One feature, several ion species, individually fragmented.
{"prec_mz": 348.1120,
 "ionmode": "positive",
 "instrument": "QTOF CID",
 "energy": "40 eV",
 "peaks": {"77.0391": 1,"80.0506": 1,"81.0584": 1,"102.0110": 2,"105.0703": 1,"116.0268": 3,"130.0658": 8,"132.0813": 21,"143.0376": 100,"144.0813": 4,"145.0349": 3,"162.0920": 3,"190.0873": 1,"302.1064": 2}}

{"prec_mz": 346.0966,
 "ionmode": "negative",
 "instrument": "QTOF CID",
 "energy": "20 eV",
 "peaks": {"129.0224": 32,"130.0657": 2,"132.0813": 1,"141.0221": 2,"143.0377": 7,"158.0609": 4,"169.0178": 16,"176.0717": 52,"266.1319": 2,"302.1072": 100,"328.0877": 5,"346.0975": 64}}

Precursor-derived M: 347.1047 from 348.1120 as [M+H]+; 347.1039 from 346.0966 as [M-H]-.
1. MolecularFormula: C17H18ClN3O3
2. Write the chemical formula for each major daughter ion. from the [M+H]+ precursor, 162.0920 C10H12NO+; 144.0813 C10H10N+; 143.0376 C6H8ClN2+; 132.0813 C9H10N+; 130.0658 C9H8N+
3. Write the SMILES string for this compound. Cc1nn(CC(=O)N2Cc3ccccc3CC2C(=O)O)c(C)c1Cl
